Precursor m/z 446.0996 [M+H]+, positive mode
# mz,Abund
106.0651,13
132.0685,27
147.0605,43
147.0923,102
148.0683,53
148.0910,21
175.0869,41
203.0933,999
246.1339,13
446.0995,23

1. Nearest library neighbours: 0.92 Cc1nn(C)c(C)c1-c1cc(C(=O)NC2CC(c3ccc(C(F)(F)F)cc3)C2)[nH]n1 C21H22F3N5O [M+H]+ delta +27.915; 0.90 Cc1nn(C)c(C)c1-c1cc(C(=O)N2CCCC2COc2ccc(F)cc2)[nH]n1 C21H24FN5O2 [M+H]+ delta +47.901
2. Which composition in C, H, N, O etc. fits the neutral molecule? C20H21BrFN5O
3. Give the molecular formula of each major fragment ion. 203.0933 C10H11N4O+, 148.0683 C10H9F+, 147.0605 C10H8F+
4. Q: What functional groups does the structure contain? amide, benzene ring, pyrazole, aryl fluoride, aryl bromide
5. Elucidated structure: Cc1nn(C)c(C)c1-c1cc(C(=O)NC2CC(c3ccc(F)c(Br)c3)C2)[nH]n1
6. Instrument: Bruker timsTOF Pro 2
7. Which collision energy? 40 eV
8. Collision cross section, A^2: 215.5
